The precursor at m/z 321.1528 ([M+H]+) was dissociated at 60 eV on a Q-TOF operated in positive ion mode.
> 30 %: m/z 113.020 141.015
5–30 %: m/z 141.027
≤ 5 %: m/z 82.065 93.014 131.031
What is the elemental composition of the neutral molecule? C16H18F2N4O
What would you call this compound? 1-(3,4-difluorobenzoyl)-4-(4-ethyl-4H-1,2,4-triazol-3-yl)piperidine
SMILES: CCn1cnnc1C1CCN(C(=O)c2ccc(F)c(F)c2)CC1
